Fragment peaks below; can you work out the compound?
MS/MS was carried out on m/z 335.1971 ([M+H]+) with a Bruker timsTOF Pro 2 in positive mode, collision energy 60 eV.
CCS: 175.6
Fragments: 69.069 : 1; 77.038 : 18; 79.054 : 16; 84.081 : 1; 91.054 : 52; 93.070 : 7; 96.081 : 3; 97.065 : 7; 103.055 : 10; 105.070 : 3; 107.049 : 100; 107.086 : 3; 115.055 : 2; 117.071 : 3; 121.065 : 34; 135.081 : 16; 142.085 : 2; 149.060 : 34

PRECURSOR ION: C18H27N2O4+
FRAGMENTS: 149.060 C9H9O2+; 107.049 C7H7O+; 91.054 C7H7+
FORMULA: C18H26N2O4
RDBE: 7
GROUPS: amide; benzene ring
SMILES: CCOc1ccccc1CCC(=O)NCC1(C(N)=O)CCOCC1
